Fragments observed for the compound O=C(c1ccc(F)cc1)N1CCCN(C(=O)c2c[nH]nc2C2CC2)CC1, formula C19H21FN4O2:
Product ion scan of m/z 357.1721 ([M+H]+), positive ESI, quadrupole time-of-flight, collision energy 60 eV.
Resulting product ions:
over 30%: 80.0499 [C5H6N+] 107.0613 123.0249 [C7H4FO+]. 5 to 30%: 95.0298 [C6H4F+] 135.0561. up to 5%: 67.0417 [C4H5N+] 68.0136 [C3H2NO+] 81.0454 90.0342 [C6H4N+] 108.0450.
Collision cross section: 180.5
